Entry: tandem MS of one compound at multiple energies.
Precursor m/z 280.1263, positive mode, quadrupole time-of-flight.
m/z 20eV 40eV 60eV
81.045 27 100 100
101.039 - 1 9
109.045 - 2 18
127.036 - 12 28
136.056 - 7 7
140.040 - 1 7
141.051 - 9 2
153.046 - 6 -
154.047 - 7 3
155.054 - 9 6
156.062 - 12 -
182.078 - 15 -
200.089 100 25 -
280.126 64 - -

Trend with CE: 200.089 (C10H12F2NO+) dominant early, 81.045 (C4H5N2+) dominant late.
ADDUCT	[M+H]+
FRAGMENTS	200.089 C10H12F2NO+; 182.078 C10H10F2N+; 156.062 C8H8F2N+; 127.036 C7H5F2+; 109.045 C7H6F+; 81.045 C4H5N2+
FORMULA	C14H15F2N3O
SMILES	Fc1ccc(C2CN(Cc3c[nH]cn3)CCO2)c(F)c1
